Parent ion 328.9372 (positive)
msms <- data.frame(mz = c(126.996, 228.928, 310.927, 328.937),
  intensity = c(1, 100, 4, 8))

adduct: [M+H]+
candidate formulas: C12H6Cl2N2OS2 (+0.2 ppm), C7H3ClF2N4O3S2 (-1.2 ppm), C8H7ClFN2O3PS2 (-2.8 ppm), C10HF5O3S2 (+3.6 ppm); 24 CHNOPSFCl formulas within 5 ppm
formula: C12H6Cl2N2OS2
smiles: O=C(Nc1nccs1)c1sc2cc(Cl)ccc2c1Cl
instrument: Orbitrap ID-X
collision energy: NCE 30
